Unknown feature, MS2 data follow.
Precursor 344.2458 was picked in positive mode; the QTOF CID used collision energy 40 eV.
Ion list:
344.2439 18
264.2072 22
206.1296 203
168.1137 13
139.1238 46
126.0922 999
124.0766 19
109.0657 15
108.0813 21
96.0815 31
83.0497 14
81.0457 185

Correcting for [M+H]+, the parent compound comes out at 344.2458 - 1.0073 = 343.2385 Da.
For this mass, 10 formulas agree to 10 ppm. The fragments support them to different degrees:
C16H30FN5O2 +0.5 ppm, 75%
C17H34N3O2P -1.0 ppm, 87%
C18H34ClN3O -1.5 ppm, 74%
C19H29N5O +3.8 ppm, 88%
C16H33N5OS -6.0 ppm, 75%
Candidate C19H29N5O preferred (+3.8 ppm, RDBE 8); candidates such as C17H34N3O2P achieve the same coverage only with more heteroatom kinds.
MS2 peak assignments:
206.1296 C11H16N3O+, loss of C8H14N2
139.1238 C8H15N2+, loss of C11H15N3O
96.0815 C6H10N+, loss of C13H20N4O
81.0457 C4H5N2+, loss of C15H25N3O
Each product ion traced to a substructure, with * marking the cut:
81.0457 *Cc1cc[nH]n1
This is 3-[(3-cycloheptyl-1,2,4-oxadiazol-5-yl)methyl]-1-[(1H-pyrazol-3-yl)methyl]piperidine (C19H29N5O): n1oc(CC2CCCN(Cc3cc[nH]n3)C2)nc1C1CCCCCC1
No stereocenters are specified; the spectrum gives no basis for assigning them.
